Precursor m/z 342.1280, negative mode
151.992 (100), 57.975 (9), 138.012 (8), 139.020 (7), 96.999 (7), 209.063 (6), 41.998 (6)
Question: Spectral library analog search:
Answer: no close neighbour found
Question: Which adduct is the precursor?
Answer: [M-H]-
Question: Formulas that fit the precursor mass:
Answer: C10H17N9O5 (0.0 ppm), C18H21N3O2S (-0.5 ppm), C15H19F2N3O4 (+2.7 ppm), C12H27Cl2N5S (-3.3 ppm); 27 CHNOPSFCl formulas within 5 ppm
Question: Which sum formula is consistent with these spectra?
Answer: C18H21N3O2S
Question: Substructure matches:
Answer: amide; ketone; thioether; benzene ring
Question: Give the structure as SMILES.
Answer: C(Sc1ccc(NC(=O)C(C)C)nn1)C(=O)c1ccc(C)cc1C
Question: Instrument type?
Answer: Orbitrap ID-X
Question: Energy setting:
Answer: NCE 60%
